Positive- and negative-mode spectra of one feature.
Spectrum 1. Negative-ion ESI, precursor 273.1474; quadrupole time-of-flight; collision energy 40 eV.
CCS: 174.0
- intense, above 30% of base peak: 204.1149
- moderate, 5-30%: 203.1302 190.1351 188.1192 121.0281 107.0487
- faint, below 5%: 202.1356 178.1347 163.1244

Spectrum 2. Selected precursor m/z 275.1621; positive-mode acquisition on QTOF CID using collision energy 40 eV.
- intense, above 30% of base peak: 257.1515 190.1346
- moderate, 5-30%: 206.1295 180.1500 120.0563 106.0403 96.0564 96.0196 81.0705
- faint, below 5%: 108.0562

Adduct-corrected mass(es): 274.1547 from 273.1474 as [M-H]-, 274.1548 from 275.1621 as [M+H]+.
So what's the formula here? C13H18N6O
Propose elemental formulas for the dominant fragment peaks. from the [M-H]- precursor, 204.1149 C11H14N3O-, 190.1351 C11H16N3-, 188.1192 C11H14N3-, 178.1347 C10H16N3-
Any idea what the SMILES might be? O=C(Nc1cc(CC2CCCCC2)n[nH]1)c1c[nH]nn1
